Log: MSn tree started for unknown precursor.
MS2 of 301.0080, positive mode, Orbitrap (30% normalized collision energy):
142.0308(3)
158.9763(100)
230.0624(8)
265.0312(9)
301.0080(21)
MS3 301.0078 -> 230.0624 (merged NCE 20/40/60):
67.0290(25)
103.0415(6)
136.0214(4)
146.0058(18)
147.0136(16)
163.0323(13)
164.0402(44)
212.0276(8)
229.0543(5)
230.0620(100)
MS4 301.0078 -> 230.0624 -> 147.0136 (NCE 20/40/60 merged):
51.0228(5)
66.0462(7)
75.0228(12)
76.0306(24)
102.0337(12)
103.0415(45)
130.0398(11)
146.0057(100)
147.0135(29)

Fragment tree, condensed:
C11H11Cl2N4S+ -(Cl2H)-> C11H10N4S+
1. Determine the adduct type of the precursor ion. [M+H]+
2. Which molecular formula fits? C11H10Cl2N4S
3. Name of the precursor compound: 2-[(3,4-dichlorobenzyl)sulfanyl]-4,6-pyrimidinediamine
4. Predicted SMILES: Nc1cc(N)nc(SCc2ccc(Cl)c(Cl)c2)n1
